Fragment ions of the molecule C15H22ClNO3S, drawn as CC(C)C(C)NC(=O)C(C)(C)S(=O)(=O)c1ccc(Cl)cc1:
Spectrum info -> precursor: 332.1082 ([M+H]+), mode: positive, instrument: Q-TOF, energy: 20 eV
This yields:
128.144,"8" = C8H18N+; 153.048,"11"; 156.139,"5" = C9H18NO+; 157.147,"4" = C9H19NO+; 158.967,"59" = C6H4ClOS+; 181.042,"4"; 245.004,"47" = C10H10ClO3S+; 262.030,"100" = C10H13ClNO3S+; 263.028,"15"; 332.109,"23" = C15H23ClNO3S+
